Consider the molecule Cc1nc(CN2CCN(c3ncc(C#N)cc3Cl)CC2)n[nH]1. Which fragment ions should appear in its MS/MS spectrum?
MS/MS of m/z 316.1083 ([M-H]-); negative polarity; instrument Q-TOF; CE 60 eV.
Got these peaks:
{"peakList": {"116.025": 100, "152.002": 36, "89.014": 11, "142.041": 6, "95.049": 6, "107.037": 4, "165.010": 3, "91.030": 2}}
